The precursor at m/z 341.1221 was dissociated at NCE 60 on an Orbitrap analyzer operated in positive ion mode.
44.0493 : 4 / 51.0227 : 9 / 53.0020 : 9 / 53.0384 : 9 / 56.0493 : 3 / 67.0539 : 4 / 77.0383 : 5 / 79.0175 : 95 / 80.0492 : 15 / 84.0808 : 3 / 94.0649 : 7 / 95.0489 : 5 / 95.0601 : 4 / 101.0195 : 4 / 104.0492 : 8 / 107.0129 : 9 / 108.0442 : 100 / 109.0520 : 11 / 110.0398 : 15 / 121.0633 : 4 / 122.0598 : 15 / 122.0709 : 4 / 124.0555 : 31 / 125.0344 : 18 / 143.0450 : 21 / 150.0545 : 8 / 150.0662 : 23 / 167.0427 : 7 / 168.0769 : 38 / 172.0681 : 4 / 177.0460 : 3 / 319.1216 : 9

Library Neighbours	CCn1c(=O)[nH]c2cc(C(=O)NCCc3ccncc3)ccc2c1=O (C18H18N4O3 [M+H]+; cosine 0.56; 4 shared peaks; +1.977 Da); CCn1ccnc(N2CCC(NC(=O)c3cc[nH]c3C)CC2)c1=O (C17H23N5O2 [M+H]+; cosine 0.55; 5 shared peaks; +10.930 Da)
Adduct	[M+H]+
Candidate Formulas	C15H15F3N4O2 (+0.3 ppm), C7H17ClF4N8O (-0.5 ppm), C10H13FN10O3 (-2.3 ppm), C13H20N6OS2 (+2.4 ppm), C11H22FN4O3PS (+4.1 ppm); 39 CHNOPSFCl formulas within 5 ppm
Formula	C15H15F3N4O2
Smiles	O=C(CCc1ccc(=O)[nH]c1)N1CCn2nc(C(F)(F)F)cc2C1
